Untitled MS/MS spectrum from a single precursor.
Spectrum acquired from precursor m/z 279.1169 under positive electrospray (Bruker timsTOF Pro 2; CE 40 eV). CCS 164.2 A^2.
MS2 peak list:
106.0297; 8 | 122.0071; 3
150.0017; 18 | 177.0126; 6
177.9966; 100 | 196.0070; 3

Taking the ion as [M+H]+, the neutral mass is 279.1169 - 1.0073 = 278.1096 Da.
Mass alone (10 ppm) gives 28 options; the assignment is C14H18N2O2S, error +2.6 ppm, RDBE 7.
Which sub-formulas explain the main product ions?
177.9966 C8H4NO2S+, loss of C6H15N
177.0126 C8H5N2OS+, loss of C6H14O
150.0017 C7H4NOS+, loss of C7H15NO
Structural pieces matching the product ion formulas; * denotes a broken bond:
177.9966 *C(=O)c1csc(-c2ccoc2)n1
150.0017 *c1csc(-c2ccoc2)n1
Correct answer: CC(C)N(C(=O)c1csc(-c2ccoc2)n1)C(C)C with formula C14H18N2O2S
